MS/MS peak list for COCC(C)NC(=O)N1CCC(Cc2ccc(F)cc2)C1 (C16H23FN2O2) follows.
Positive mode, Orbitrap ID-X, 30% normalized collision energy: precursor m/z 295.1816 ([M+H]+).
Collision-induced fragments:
109.045 59
135.061 10
161.077 18
163.092 100
180.119 10
206.099 57
263.157 24
